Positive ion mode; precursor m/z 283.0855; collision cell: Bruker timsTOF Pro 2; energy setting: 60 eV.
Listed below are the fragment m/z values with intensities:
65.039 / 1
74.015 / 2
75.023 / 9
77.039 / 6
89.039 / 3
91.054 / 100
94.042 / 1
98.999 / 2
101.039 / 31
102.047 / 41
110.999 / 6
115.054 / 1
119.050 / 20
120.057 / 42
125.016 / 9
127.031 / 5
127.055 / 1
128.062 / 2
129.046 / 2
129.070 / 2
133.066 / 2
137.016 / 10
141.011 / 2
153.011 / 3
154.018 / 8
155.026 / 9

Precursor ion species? [M+H]+. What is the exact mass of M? 282.0771. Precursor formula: C13H16ClN2O3+. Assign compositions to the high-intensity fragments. 102.047 C8H6+; 101.039 C8H5+; 91.054 C7H7+. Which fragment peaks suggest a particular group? 125.016 = chlorobenzyl; 91.054 = benzyl/tropylium; 77.039 = phenyl. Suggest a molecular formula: C13H15ClN2O3. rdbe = 7. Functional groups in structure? imide; urea; benzene ring; aryl chloride. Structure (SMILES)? CCOc1ccc(Cl)cc1CCN1C(=O)CNC1=O.
